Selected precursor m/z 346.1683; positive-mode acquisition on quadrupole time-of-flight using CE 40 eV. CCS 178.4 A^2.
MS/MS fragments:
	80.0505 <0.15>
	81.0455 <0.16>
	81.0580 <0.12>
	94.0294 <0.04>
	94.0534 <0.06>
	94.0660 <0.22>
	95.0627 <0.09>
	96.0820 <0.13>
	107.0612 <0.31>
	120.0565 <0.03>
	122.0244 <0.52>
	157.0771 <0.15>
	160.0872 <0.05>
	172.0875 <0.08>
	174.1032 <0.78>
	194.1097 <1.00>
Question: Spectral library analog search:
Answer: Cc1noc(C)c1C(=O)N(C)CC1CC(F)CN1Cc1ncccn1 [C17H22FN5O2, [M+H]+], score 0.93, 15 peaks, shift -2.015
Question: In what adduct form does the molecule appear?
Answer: [M+H]+
Question: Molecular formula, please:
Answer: C17H20FN5O2
Question: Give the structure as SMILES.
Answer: CN(CC1CC(F)CN1Cc1ncccn1)C(=O)c1ccc(O)nc1
